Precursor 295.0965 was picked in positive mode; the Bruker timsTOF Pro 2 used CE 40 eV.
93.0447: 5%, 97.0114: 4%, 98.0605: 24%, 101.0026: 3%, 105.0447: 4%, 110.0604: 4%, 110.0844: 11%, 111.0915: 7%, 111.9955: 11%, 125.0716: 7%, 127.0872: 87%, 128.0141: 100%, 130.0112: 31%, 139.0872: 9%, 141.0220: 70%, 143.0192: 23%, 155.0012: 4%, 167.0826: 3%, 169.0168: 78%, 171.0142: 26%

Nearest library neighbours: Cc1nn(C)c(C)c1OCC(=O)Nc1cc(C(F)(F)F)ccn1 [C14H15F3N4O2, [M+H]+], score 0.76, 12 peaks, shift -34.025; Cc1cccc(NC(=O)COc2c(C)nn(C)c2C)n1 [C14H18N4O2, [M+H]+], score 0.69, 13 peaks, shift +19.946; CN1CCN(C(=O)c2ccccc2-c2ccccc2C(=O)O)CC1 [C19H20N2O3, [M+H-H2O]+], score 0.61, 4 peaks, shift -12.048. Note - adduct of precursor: [M+H]+. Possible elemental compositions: C13H15ClN4O2 (+3.0 ppm), C9H13F3N6S (+6.0 ppm), C7H15F4N4O2P (+8.0 ppm); 47 CHNOPSFCl formulas within 10 ppm. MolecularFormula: C13H15ClN4O2. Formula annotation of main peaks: 169.0168 C7H6ClN2O+; 141.0220 C6H6ClN2+; 139.0872 C7H11N2O+; 127.0872 C6H11N2O+; 125.0716 C6H9N2O+; 111.9955 C5H3ClN+; 111.0915 C6H11N2+; 110.0844 C6H10N2+. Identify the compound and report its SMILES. Cc1nn(C)c(C)c1OCC(=O)Nc1ncccc1Cl.
